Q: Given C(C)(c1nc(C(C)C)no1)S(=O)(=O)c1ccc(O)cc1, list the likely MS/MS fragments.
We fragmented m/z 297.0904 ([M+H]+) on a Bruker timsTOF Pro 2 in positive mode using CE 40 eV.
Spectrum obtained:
MODERATE (5 to 30%):
121.0285,121.0396 [C6H5N2O+],139.0869 [C7H11N2O+],65.0388 [C5H5+],85.0758 [C4H9N2+],77.0386 [C6H5+]
INTENSE (over 30%):
93.0337 [C6H5O+],140.0950 [C7H12N2O+],156.9958 [C6H5O3S+],141.0007 [C6H5O2S+],121.0648,109.0284
CCS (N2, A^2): 164.2
